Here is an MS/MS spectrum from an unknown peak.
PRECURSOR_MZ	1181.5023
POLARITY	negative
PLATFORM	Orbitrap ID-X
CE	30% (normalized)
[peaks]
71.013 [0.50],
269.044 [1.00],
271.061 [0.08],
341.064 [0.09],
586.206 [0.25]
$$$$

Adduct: [M-H]-
Formula: C57H82O26
Smiles: C1(C(OC)C(=O)C(O)C(C)O)Cc2cc3cc(OC4CC(OC5CC(O)C(OC)C(C)O5)C(OC(C)=O)C(C)O4)c(C)c(O)c3c(O)c2C(=O)C1OC1CC(OC2CC(OC3CC(C)(O)C(OC(C)=O)C(C)O3)C(O)C(C)O2)C(O)C(C)O1
Name: chromomycin a3
Main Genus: Streptomyces
